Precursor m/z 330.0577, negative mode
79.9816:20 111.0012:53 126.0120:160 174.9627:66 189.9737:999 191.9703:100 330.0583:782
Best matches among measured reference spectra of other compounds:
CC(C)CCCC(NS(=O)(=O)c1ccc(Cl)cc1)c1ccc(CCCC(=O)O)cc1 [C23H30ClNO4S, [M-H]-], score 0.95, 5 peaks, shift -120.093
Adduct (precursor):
[M-H]-
Best-fit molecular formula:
C14H18ClNO4S
Structure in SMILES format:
O=C(O)C1CCC(CNS(=O)(=O)c2ccc(Cl)cc2)CC1
Which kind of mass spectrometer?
Bruker timsTOF Pro 2
Which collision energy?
stepped 20/40/60 eV
CCS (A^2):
178.6
